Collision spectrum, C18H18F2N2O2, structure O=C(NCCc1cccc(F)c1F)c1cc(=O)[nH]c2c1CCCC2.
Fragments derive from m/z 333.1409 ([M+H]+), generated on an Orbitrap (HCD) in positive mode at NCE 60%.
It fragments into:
Ion m/z	abundance
103.0539	13
120.0805	10
121.0445	11
130.0649	14
141.0507	49
148.0754	16
149.0832	100
164.0704	14
